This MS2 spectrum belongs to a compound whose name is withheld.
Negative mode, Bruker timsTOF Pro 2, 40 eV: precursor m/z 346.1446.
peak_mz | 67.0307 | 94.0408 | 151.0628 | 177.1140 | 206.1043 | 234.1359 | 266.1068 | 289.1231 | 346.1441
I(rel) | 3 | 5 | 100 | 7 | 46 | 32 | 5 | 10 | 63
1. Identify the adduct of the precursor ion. [M-H]-
2. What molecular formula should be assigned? C17H22ClN5O
3. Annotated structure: CNC(=O)c1nc(C2CCN(C(C)c3ccccc3Cl)CC2)n[nH]1
